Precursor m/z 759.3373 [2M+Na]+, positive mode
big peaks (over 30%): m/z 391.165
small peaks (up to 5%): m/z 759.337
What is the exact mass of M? 368.1736. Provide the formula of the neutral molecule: C21H24N2O4. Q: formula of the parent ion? C42H48N4NaO8+. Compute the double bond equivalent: 11. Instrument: Bruker timsTOF Pro 2. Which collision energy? stepped 20/40/60 eV. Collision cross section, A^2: 269.8.
